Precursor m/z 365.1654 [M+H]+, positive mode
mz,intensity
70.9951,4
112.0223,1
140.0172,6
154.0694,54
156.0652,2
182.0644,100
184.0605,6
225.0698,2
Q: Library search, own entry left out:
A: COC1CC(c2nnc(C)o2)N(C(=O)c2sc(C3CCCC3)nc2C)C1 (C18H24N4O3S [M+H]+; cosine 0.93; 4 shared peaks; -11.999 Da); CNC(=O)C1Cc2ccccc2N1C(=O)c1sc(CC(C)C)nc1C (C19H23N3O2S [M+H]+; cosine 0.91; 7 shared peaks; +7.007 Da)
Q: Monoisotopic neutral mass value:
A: 364.1569
Q: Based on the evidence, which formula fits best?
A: C17H24N4O3S
Q: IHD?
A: 8
Q: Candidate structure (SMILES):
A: COC1CC(c2nnc(C)o2)N(C(=O)c2sc(CC(C)C)nc2C)C1
Q: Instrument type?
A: Bruker timsTOF Pro 2
Q: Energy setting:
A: 40 eV
Q: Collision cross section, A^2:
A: 185.9
